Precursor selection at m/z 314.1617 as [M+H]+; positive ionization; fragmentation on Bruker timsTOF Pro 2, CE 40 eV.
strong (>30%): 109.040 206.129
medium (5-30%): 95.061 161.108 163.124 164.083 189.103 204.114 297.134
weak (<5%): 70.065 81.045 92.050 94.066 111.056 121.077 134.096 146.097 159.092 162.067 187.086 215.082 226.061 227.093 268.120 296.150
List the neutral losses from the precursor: H3N (ammonia) to 297.134. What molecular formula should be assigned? C16H19N5O2. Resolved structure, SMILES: Cc1c[nH]nc1C(=O)Nc1cc(C(N)=O)ccc1N1CCCC1.
